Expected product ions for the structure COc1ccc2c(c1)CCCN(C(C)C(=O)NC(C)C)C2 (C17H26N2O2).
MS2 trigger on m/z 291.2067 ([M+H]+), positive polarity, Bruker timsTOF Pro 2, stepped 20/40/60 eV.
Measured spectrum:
91.055:15 103.055:7 105.071:14 135.081:100 146.075:7 161.097:81 204.139:76 291.207:77
Ion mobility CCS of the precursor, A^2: 172.7
